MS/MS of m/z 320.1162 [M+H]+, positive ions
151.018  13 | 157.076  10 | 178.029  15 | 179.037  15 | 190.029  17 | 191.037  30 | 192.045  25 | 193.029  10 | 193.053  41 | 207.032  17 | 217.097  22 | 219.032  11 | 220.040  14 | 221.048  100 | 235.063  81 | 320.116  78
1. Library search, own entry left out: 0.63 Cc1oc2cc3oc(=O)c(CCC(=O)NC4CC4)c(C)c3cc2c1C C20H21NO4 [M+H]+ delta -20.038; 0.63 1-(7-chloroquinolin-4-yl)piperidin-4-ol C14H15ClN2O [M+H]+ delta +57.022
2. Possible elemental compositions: C16H18ClN3O2 (+0.5 ppm), C13H22Cl2F3N (+2.5 ppm), C14H14FN5O3 (+2.7 ppm), C8H16F3N5O5 (-4.5 ppm); 24 CHNOPSFCl formulas within 5 ppm
3. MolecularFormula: C16H18ClN3O2
4. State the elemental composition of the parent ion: C16H19ClN3O2+
5. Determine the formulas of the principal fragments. 235.063 C12H12ClN2O+; 221.048 C11H10ClN2O+; 193.053 C10H10ClN2+
6. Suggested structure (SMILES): COc1ccc2ncc(Cl)c(N(C)CC(=O)NC3CC3)c2c1
7. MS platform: Orbitrap ID-X, MSn scans merged into one pseudo-MS2
8. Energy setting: stepped or merged NCE 20/40/45/60
